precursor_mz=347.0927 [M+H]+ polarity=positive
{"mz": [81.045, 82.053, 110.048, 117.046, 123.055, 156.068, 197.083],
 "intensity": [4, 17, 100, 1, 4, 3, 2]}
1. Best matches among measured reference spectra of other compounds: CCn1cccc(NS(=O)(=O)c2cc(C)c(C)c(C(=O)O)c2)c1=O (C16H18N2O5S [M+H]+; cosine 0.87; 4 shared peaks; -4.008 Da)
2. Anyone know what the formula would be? C14H14N6O3S
3. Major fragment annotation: 123.055 C6H7N2O+, 82.053 C4H6N2+, 81.045 C4H5N2+
4. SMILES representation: CCOc1ncccc1NS(=O)(=O)c1cccc(-n2cnnn2)c1
5. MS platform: Bruker timsTOF Pro 2
6. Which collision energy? 40 eV
7. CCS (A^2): 172.9
